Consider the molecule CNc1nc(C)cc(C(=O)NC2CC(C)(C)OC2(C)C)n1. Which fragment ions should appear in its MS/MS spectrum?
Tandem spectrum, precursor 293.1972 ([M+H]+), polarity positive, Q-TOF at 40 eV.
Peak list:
[
293.198 Th, 46 C15H25N4O2+
257.177 Th, 32 C15H21N4+
219.125 Th, 90 C11H15N4O+
168.077 Th, 34
167.094 Th, 100 C7H11N4O+
166.134 Th, 39
150.067 Th, 41 C7H8N3O+
149.083 Th, 104 C7H9N4+
138.103 Th, 45
124.088 Th, 80 C6H10N3+
122.072 Th, 1000 C6H8N3+
109.102 Th, 97 C8H13+
97.077 Th, 30
95.061 Th, 418 C5H7N2+
81.070 Th, 36 C6H9+
81.045 Th, 93
]
